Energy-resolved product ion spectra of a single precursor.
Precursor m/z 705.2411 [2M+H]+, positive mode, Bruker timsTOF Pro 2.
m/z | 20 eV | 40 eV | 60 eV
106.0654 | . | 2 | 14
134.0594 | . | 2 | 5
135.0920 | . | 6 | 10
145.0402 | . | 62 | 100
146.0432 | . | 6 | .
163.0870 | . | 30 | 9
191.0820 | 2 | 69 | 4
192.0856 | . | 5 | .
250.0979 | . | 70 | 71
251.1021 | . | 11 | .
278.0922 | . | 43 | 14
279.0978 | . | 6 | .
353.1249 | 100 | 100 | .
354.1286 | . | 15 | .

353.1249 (C18H17N4O4+) rules the low-energy spectrum, and 145.0402 (C8H5N2O+) rules the high-energy one.
Q: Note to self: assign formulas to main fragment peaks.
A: 353.1249 C18H17N4O4+, 278.0922 C16H12N3O2+, 250.0979 C15H12N3O+, 191.0820 C10H11N2O2+, 163.0870 C9H11N2O+, 145.0402 C8H5N2O+, 106.0654 C7H8N+
Q: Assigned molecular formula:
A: C18H16N4O4
Q: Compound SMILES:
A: O=C(O)CNC(=O)Cc1ccc(NC(=O)c2n[nH]c3ccccc23)cc1
